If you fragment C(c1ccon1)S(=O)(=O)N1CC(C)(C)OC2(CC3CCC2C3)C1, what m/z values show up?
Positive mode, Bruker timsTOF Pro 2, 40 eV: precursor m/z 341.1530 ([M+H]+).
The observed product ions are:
79.0551 = 85; 108.0816 = 194; 136.1127 = 999; 148.1130 = 198; 166.1234 = 175; 176.1440 = 71; 177.1521 = 164; 195.1625 = 373
CCS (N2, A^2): 189.7
